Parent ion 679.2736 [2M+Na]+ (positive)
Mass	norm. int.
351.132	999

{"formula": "C18H20N2O4", "instrument": "Bruker timsTOF Pro 2", "collision_energy": "40 eV", "ccs": "261.1"}
